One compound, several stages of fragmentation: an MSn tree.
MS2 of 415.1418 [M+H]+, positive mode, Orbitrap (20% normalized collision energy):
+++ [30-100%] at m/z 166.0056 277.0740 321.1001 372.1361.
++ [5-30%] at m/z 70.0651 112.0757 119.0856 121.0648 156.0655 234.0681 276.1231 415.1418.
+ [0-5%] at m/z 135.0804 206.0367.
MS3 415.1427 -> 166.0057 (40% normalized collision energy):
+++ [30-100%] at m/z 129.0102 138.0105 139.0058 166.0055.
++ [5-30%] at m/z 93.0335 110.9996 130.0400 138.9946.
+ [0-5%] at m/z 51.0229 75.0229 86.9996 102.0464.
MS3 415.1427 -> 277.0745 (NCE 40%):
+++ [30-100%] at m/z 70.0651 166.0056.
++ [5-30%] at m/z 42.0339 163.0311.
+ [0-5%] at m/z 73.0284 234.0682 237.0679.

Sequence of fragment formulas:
C22H24ClN2O4+ -(C14H19NO3)-> C8H5ClNO+
C22H24ClN2O4+ -(C8H10O2)-> C14H14ClN2O2+
Molecular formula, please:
C22H23ClN2O4
Structure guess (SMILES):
CCN1C(=O)NC(c2ccc(Cl)cc2)C(C(=O)OCCOc2ccccc2)=C1C
